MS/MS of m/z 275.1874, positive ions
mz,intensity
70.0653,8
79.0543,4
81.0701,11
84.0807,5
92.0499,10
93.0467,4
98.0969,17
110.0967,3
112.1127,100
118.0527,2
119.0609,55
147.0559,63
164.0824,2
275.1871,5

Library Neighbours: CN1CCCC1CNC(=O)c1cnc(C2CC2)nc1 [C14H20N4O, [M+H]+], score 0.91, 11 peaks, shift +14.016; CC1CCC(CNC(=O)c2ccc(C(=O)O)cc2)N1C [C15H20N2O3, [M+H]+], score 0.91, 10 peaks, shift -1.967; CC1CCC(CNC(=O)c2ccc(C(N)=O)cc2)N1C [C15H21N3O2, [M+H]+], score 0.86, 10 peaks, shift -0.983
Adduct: [M+H]+
Neutral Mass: 274.1794
Candidate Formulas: C15H22N4O (+2.8 ppm), C14H26O5 (+7.7 ppm), C8H19FN10 (+8.4 ppm), C12H26N4OS (-9.5 ppm); 9 CHNOPSFCl formulas within 10 ppm
Formula: C15H22N4O
Precursor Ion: C15H23N4O+
Fragments: 147.0559 C8H7N2O+, 119.0609 C7H7N2+, 112.1127 C7H14N+
Diagnostic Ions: 70.0653 = pyrrolinium (proline/pyrrolidine immonium)
Smiles: CC1CCC(CNC(=O)c2cnc(C3CC3)nc2)N1C
Instrument: Bruker timsTOF Pro 2
Collision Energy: 40 eV
Ccs: 171.2
